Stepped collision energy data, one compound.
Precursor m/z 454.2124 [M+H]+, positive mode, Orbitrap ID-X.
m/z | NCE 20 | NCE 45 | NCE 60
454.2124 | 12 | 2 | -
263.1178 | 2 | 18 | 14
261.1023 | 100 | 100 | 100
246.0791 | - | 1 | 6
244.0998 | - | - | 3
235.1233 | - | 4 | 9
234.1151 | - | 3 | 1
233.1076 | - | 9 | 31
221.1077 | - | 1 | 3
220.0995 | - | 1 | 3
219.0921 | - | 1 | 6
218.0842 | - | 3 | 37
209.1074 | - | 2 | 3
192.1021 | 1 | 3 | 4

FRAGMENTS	263.1178 C17H15N2O+; 261.1023 C17H13N2O+; 233.1076 C16H13N2+; 218.0842 C15H10N2+
FORMULA	C28H27N3O3
SMILES	COc1cc2c(cc1OC)CN(C(=O)C=Cc1c(-c3ccccc3)n(C)c3ncccc13)CC2
NAME	SIS3 free base
